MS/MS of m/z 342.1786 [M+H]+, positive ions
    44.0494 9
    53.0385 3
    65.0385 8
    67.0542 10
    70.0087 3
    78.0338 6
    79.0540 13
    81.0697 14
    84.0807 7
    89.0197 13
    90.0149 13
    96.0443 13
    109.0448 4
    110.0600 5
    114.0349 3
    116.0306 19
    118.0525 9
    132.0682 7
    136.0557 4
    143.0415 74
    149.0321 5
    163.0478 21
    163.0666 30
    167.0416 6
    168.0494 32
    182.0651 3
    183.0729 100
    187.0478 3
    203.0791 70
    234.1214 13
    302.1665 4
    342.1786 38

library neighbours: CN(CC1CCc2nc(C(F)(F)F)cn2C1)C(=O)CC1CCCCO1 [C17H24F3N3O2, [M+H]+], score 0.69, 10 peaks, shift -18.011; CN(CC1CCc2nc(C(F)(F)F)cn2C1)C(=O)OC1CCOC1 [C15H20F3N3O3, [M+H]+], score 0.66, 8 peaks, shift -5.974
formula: C17H22F3N3O
fragments: 203.0791 C9H10F3N2+, 183.0729 C9H9F2N2+, 168.0494 C8H6F2N2+, 163.0666 C9H8FN2+, 163.0478 C6H6F3N2+, 143.0415 C6H5F2N2+, 81.0697 C6H9+, 79.0540 C6H7+
groups: amide, imidazole, trifluoromethyl, alkyne
smiles: C#CCCCCC(=O)N(C)CC1CCc2nc(C(F)(F)F)cn2C1
instrument: Orbitrap ID-X, MSn scans merged into one pseudo-MS2
collision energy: merged NCE 20/40/45/60
